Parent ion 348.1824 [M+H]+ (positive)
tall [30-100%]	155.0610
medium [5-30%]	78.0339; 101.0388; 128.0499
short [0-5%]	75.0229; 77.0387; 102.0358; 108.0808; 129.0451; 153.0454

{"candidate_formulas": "C13H27F2NO7 (-1.3 ppm), C20H21N5O (+1.5 ppm), C19H26ClN3O (-3.8 ppm), C17H25N5OS (-8.2 ppm), C11H24F3N5O4 (-8.4 ppm); 40 CHNOPSFCl formulas within 10 ppm", "formula": "C20H21N5O", "precursor_ion": "C20H22N5O+", "fragments": "155.0610 C10H7N2+; 129.0451 C8H5N2+; 128.0499 C9H6N+; 101.0388 C8H5+", "smiles": "Cc1nnc(C23CCCC2CN(Cc2cn4ccccc4c2C#N)C3)o1", "instrument": "Bruker timsTOF Pro 2", "collision_energy": "60 eV", "ccs": "185.7"}
